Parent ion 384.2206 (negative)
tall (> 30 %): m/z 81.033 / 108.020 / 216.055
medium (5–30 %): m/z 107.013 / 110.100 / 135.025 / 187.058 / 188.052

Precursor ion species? [M-H]-. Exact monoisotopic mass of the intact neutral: 385.2278. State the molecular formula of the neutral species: C21H28FN5O. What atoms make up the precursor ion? C21H27FN5O-. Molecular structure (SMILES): O=C(Nc1ccnn1Cc1ccc(F)cc1)N1CCCN(C2CCCC2)CC1. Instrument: Bruker timsTOF Pro 2. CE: 60 eV. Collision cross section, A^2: 200.5.
